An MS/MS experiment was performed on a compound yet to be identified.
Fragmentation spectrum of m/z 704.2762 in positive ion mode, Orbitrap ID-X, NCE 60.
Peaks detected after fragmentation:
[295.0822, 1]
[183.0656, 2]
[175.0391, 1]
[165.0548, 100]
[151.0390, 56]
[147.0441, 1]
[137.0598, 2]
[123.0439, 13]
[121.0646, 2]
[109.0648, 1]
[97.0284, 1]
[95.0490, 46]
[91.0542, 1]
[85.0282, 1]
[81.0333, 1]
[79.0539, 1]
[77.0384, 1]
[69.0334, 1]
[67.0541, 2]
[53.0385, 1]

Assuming [M+NH4]+, what neutral mass results? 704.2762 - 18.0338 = 686.2424 Da.
Even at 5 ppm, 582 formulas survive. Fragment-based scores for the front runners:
C37H34N8O4S 0.0 ppm, 100%
C31H33F3N8O7 -0.1 ppm, 100%
C34H45Cl2FO9 -0.1 ppm, 100%
C31H42O17 +0.3 ppm, 100%
Tie-break: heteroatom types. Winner C31H42O17 (+0.3 ppm, RDBE 11); runner-up C37H34N8O4S needs more element kinds.
Main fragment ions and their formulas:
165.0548 C9H9O3+, loss of C22H37NO14
151.0390 C8H7O3+, loss of C23H39NO14
123.0439 C7H7O2+, loss of C24H39NO15
95.0490 C6H7O+, loss of C25H39NO16
Interpreted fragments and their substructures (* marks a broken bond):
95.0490 *c1ccc(O)cc1
What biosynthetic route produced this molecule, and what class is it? Terpenoids; Monoterpenoids
The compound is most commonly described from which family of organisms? Oleaceae
Everything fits Nuezhenide, C31H42O17, SMILES CC=C1C(OC2OC(CO)C(O)C(O)C2O)OC=C(C(=O)OC)C1CC(=O)OCC1OC(OCCc2ccc(O)cc2)C(O)C(O)C1O.
